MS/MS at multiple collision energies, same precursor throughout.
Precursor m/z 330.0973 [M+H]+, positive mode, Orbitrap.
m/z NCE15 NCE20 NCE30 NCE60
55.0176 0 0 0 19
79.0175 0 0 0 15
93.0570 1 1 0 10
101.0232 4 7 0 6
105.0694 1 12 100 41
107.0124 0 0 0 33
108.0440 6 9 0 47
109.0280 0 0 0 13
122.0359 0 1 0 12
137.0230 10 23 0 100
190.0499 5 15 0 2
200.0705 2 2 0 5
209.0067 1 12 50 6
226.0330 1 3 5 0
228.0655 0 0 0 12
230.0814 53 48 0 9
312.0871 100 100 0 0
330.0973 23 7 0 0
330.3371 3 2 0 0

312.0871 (C17H14NO5+) is most intense at low collision energy but is overtaken by 137.0230 (C7H5O3+) at high collision energy.
Q: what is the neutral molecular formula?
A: C17H15NO6
Q: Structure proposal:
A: O=C(O)CCC(=O)Nc1ccc(Oc2ccc3c(c2)OCO3)cc1
